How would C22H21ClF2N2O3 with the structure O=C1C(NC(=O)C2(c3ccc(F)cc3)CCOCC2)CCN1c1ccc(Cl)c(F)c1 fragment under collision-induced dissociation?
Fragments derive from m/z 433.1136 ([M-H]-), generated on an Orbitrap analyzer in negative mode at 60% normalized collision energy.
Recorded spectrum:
#mass/charge;Intensity
61.988;905
144.002;999
177.072;653
